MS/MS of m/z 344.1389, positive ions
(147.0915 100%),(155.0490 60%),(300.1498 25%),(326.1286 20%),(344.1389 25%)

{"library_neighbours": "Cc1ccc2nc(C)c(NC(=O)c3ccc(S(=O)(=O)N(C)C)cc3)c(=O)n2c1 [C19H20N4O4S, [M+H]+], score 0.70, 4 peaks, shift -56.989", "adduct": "[M+H]+", "candidate_formulas": "C21H17N3O2 (-1.3 ppm), C10H22FN5O5S (-2.8 ppm), C11H26N3O5PS (-4.2 ppm), C12H26ClN3O4S (-4.8 ppm); 31 CHNOPSFCl formulas within 5 ppm", "formula": "C21H17N3O2", "neutral_losses": "H2O (water) to 326.1286", "groups": "amide; benzene ring; pyridine; pyrimidine", "smiles": "Cc1nc2cccc(C)n2c(=O)c1NC(=O)c1ccc2ccccc2c1", "instrument": "Orbitrap ID-X", "collision_energy": "NCE 30"}
